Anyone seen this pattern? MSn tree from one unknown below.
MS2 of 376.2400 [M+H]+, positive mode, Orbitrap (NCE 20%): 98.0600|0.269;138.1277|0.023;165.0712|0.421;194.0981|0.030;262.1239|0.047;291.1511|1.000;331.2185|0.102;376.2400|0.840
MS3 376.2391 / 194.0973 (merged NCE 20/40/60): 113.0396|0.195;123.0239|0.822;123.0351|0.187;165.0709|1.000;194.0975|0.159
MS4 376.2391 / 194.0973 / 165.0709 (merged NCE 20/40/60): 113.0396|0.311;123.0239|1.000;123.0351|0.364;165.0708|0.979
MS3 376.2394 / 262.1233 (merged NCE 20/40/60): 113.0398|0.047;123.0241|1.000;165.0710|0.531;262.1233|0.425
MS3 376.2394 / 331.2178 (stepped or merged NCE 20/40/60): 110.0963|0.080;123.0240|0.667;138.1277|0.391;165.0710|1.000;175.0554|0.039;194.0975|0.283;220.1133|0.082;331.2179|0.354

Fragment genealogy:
C21H31FN3O2+, minus C10H18N2O gives C11H13FNO+, minus CH3N gives C10H10FO+
C21H31FN3O2+, minus C6H14N2 gives C15H17FNO2+
C21H31FN3O2+, minus CH3NO gives C20H28FN2O+
formula	C21H30FN3O2
smiles	NC(=O)C1(N2CCCCC2)CCN(CCCC(=O)c2ccc(F)cc2)CC1
name	Pipamperone
